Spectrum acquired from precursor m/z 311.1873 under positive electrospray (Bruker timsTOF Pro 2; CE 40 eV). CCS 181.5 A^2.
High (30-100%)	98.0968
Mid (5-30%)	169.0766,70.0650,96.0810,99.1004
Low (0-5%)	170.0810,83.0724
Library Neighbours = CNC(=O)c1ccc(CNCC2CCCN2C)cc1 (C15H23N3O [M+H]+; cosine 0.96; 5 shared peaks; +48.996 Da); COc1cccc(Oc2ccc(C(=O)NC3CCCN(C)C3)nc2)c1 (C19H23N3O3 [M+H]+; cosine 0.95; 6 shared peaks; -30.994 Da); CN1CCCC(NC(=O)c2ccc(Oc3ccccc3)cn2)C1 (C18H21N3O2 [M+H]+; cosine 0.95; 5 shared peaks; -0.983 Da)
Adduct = [M+H]+
Neutral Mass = 310.1794
Formula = C18H22N4O
Fragments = 169.0766 C11H9N2+, 98.0968 C6H12N+, 70.0650 C4H8N+
Smiles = CN1CCC(NC(=O)c2nc3ccccc3nc2C2CC2)CC1
